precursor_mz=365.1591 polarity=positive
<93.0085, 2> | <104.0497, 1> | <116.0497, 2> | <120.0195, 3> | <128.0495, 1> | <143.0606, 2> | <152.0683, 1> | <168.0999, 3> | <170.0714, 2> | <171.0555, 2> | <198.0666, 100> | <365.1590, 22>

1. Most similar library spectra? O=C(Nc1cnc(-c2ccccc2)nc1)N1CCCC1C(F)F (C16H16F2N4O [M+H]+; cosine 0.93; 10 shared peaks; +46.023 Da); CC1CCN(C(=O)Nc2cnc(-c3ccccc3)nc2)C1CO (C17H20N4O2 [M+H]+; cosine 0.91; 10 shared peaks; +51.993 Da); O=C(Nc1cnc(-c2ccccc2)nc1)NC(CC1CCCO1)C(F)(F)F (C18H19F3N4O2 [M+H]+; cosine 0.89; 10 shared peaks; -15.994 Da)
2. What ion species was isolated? [M+H]+
3. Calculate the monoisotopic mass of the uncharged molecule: 364.1511
4. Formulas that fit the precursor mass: C18H19F3N4O (+2.0 ppm), C8H20F4N10S (-3.0 ppm), C17H30Cl2N2S (+3.2 ppm), C12H21F5N4O3 (-4.3 ppm); 82 CHNOPSFCl formulas within 10 ppm
5. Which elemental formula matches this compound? C18H19F3N4O
6. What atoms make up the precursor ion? C18H20F3N4O+
7. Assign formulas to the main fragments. 198.0666 C11H8N3O+, 168.0999 C7H13F3N+
8. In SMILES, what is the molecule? CC1(C)C(C(F)(F)F)CCN1C(=O)Nc1cnc(-c2ccccc2)nc1
9. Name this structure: 2,2-dimethyl-N-(2-phenylpyrimidin-5-yl)-3-(trifluoromethyl)pyrrolidine-1-carboxamide
10. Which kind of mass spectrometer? Bruker timsTOF Pro 2
11. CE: 20/40/60 eV combined
12. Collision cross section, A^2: 188.7
